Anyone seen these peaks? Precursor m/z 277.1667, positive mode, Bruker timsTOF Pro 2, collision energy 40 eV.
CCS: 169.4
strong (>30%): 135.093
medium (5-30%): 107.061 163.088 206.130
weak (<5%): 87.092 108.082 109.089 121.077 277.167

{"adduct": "[M+H]+", "formula": "C14H20N4O2", "smiles": "CC1C(=O)NCCN1C(=O)Cc1cnn2c1CCCC2"}
